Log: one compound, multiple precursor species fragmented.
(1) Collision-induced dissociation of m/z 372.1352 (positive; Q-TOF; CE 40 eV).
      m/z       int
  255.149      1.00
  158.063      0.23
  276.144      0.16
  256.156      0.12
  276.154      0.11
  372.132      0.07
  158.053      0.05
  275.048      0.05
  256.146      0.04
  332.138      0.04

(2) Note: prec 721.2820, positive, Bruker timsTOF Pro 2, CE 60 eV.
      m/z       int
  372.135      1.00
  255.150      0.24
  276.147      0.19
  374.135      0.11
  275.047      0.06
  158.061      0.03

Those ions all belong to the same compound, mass 349.1460 from 372.1352 as [M+Na]+, 349.1464 from 721.2820 as [2M+Na]+.
{"formula": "C17H23N3O3S", "fragments": "from the [2M+Na]+ precursor, 372.135 C17H23N3NaO3S+, 276.147 C16H19N3Na+", "smiles": "Cn1cc(C(=O)N2CCCCC2CNS(C)(=O)=O)c2ccccc21"}
